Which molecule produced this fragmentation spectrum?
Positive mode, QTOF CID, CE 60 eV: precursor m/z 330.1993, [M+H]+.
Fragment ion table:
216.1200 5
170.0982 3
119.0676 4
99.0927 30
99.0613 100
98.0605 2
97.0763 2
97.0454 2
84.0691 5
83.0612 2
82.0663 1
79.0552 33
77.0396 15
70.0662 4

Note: [M+H]+ assumed; M = 330.1993 - 1.0073 = 329.1920 Da.
My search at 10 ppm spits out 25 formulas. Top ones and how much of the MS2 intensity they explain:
C16H25F2N3O2 +1.6 ppm, 100%
C19H24FN3O +5.1 ppm, 98%
C9H22F3N9O +6.3 ppm, 99%
C12H21F2N9 +9.8 ppm, 99%
C16H25F2N3O2 accounts for the largest share of fragment intensity and is selected (+1.6 ppm, RDBE 5).
Breaking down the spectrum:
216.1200 C11H16F2NO+, loss of C5H10N2O
99.0927 C5H11N2+, loss of C11H15F2NO2
99.0613 C6H8F+, loss of C10H18FN3O2
84.0691 C4H8N2+, loss of C12H18F2NO2
70.0662 C4H8N+, loss of C12H18F2N2O2
Which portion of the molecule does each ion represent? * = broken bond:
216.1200 *CCN(CC*)C(=O)C1CCCC(F)(F)C1
99.0927 *CN1CCN(*)CC1
84.0691 *N1CCN(*)CC1
The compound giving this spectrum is N-cyclopropyl-2-[4-(3,3-difluorocyclohexanecarbonyl)piperazin-1-yl]acetamide, C16H25F2N3O2, SMILES O=C(CN1CCN(C(=O)C2CCCC(F)(F)C2)CC1)NC1CC1.
